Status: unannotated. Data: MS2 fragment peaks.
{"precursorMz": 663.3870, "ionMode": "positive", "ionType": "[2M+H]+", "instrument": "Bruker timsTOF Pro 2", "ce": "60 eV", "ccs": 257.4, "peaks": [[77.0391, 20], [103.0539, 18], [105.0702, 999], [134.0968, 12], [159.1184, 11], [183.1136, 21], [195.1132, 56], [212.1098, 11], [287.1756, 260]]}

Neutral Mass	331.1896
Precursor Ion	C36H51N6O6+
Fragments	287.1756 C17H23N2O2+; 195.1132 C10H15N2O2+; 105.0702 C8H9+
Formula	C18H25N3O3
Rdbe	8
Groups	amide; lactam; benzene ring
Smiles	Cc1ccc(CN2CC(C(=O)NC(C(N)=O)C(C)C)CC2=O)cc1
